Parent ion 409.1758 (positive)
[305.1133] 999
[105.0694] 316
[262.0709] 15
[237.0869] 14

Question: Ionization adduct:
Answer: [M+H]+
Question: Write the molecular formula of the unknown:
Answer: C23H24N2O5
Question: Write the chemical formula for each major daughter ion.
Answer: 305.1133 C15H17N2O5+; 105.0694 C8H9+
Question: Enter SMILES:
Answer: C1CN(C(=O)c2ccco2)CCN1Cc1cc(=O)c(OC(C)c2ccccc2)co1
Question: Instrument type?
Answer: Orbitrap ID-X
Question: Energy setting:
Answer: NCE 15%
